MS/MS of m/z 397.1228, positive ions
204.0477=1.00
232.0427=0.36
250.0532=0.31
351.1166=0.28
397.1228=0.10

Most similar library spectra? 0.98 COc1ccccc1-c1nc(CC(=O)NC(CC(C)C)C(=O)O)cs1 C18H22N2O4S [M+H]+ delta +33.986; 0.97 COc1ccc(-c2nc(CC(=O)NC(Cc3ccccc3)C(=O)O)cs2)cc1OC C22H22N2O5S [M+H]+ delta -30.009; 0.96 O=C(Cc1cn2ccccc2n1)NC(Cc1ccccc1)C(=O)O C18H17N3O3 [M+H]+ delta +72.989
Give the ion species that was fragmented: [M+H]+
Predicted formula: C21H20N2O4S
Give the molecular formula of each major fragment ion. 351.1166 C20H19N2O2S+; 232.0427 C12H10NO2S+; 204.0477 C11H10NOS+
Equivalents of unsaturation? 13
Identify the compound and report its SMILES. COc1ccccc1-c1nc(CC(=O)NC(Cc2ccccc2)C(=O)O)cs1
Instrument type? Orbitrap ID-X
CE: 30% (normalized)
